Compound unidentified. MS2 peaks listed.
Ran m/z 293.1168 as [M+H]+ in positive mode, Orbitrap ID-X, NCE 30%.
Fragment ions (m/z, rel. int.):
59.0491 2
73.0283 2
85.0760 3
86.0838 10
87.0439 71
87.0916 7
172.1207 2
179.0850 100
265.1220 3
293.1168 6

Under [M+H]+, neutral M equals 293.1168 - 1.0073 = 292.1095 Da.
Elemental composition C11H20N2O5S (+0.8 ppm, RDBE 3), picked from 19 formulas within 5 ppm.
Assign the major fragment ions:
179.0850 C6H15N2O2S+, loss of C5H6O3
87.0916 C4H11N2+, loss of C7H10O5S
87.0439 C4H7O2+, loss of C7H14N2O3S
86.0838 C4H10N2+, loss of C7H11O5S
85.0760 C4H9N2+, loss of C7H12O5S
Portions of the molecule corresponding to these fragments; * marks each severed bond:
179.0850 *N1CCN(S(=O)(=O)CC)CC1
87.0916 *N1CCN(*)CC1
87.0439 *C1COCCO1
86.0838 *N1CCN(*)CC1
In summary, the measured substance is CCS(=O)(=O)N1CCN(C(=O)C2COCCO2)CC1, of composition C11H20N2O5S.
Note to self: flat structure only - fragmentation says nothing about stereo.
